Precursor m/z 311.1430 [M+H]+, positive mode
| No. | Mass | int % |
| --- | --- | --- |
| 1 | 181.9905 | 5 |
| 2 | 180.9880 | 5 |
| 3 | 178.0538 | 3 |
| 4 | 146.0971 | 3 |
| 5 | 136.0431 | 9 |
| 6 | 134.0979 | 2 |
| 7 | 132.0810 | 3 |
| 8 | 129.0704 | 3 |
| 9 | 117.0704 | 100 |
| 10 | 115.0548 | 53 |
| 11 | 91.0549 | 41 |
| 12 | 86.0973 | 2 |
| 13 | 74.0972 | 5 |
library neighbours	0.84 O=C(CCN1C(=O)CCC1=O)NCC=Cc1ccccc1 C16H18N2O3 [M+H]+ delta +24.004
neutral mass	310.1351
formula	C15H22N2O3S
groups	amide, sulfonamide, benzene ring
name	N-({bicyclo[4.2.0]octa-1,3,5-trien-7-yl}methyl)-2-(diethylsulfamoyl)acetamide
smiles	CCN(CC)S(=O)(=O)CC(=O)NCC1Cc2ccccc21
instrument	Bruker timsTOF Pro 2
collision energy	40 eV
ccs	172.3
